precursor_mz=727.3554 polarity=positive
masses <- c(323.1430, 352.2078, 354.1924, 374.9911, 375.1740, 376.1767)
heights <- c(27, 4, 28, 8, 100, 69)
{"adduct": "[2M+Na]+", "formula": "C18H28N2O3S", "instrument": "Bruker timsTOF Pro 2", "collision_energy": "20 eV", "ccs": "255.9"}
